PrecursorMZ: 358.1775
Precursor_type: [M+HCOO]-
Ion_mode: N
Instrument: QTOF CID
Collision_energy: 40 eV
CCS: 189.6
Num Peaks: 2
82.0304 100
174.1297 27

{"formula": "C18H23N3O2", "name": "2-cyclohexyl-N-[(5-methyl-1,2-oxazol-3-yl)methyl]-2-(pyridin-3-yl)acetamide", "smiles": "Cc1cc(CNC(=O)C(c2cccnc2)C2CCCCC2)no1"}
